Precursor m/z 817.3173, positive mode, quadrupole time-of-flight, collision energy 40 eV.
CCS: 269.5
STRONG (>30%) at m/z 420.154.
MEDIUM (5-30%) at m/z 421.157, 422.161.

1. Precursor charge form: [2M+Na]+
2. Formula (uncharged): C21H23N3O5
3. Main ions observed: 420.154 C21H23N3NaO5+
